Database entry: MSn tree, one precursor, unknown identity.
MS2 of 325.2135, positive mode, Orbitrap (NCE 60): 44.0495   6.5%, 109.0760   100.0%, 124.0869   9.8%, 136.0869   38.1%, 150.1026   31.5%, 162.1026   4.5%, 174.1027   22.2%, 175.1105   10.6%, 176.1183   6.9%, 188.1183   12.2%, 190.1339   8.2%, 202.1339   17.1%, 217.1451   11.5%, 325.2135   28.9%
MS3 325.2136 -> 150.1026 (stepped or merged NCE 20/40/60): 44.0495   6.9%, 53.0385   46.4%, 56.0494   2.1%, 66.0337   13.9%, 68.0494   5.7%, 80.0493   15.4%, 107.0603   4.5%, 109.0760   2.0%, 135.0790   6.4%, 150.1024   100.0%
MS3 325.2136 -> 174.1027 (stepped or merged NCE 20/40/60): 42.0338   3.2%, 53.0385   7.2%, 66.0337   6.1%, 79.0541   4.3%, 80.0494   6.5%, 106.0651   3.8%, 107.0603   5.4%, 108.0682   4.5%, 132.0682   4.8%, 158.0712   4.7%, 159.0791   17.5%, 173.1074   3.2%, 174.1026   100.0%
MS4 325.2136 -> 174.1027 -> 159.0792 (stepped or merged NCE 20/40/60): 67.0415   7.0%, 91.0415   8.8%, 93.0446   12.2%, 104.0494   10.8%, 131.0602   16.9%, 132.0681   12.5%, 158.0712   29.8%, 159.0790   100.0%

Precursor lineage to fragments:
C18H25N6+ -(C10H13N3)-> C8H12N3+
C18H25N6+ -(C8H13N3)-> C10H12N3+ -(CH3)-> C9H9N3+
How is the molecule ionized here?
[M+H]+
Write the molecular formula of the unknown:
C18H24N6
Give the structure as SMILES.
C12CN(c3cc(CC)ncn3)CC1CN(c1ncnc(C)c1C)C2
